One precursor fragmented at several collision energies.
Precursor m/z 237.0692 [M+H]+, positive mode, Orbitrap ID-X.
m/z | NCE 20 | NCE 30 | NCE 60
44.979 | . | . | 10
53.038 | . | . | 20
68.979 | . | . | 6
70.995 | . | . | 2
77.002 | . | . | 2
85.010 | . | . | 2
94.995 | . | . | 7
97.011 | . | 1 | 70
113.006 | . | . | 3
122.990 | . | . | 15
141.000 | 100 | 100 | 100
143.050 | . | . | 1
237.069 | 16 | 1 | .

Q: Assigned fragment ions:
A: 141.000 C6H5O2S+; 122.990 C6H3OS+; 97.011 C5H5S+
Q: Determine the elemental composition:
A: C11H12N2O2S
Q: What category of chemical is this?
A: Organoheterocyclic compounds > Thiophenes > Thiophene carboxylic acids and derivatives
Q: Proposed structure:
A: Cc1cc(C)n(Cc2csc(C(=O)O)c2)n1
